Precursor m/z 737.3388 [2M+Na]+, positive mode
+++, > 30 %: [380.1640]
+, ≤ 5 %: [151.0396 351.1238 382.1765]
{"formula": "C21H24FNO3", "rdbe": "10", "instrument": "Bruker timsTOF Pro 2", "collision_energy": "60 eV", "ccs": "270.5"}
